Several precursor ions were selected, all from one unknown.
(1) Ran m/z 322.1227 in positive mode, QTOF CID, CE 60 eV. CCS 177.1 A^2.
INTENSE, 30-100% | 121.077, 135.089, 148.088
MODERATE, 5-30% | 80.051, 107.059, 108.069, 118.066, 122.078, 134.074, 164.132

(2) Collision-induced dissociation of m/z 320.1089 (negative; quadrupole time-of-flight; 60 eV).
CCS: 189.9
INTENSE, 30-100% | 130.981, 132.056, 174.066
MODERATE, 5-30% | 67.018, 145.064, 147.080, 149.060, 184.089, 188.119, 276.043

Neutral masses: 321.1154 from 322.1227 as [M+H]+; 321.1162 from 320.1089 as [M-H]-.
- Top-ranked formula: C15H19N3O3S
- Key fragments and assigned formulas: from the [M-H]- precursor, 130.981 C4H3O3S-
- Structure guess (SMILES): Cc1cc(NS(=O)(=O)c2ccoc2)cnc1N1CCCCC1
